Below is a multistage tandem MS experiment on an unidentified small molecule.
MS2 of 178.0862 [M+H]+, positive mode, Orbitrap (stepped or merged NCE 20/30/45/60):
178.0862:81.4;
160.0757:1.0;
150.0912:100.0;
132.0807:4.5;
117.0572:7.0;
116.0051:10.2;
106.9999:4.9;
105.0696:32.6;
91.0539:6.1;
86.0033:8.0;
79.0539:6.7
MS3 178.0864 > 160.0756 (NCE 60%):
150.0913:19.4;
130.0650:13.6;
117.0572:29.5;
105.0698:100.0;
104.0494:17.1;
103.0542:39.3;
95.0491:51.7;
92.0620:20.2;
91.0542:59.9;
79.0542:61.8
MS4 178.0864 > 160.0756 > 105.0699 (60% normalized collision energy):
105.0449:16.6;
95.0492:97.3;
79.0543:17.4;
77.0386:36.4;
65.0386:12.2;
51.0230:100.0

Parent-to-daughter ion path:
C10H12NO2+ -(H2O)-> C10H10NO+ -(C2HNO)-> C8H9+
1. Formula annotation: C10H11NO2
2. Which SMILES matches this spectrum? c12cnc(C(=O)O)cc1CCCC2
